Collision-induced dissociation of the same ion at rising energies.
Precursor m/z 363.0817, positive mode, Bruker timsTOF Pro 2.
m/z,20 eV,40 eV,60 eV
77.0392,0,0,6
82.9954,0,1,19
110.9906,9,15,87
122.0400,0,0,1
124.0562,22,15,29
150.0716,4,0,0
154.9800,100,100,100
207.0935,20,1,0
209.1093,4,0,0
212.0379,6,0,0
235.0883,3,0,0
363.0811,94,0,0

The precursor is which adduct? [M+H]+
Composition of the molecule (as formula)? C17H15FN2O4S
Q: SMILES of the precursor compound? CN(C(=O)c1ccc(C(=O)O)s1)C1CCN(c2ccccc2F)C1=O
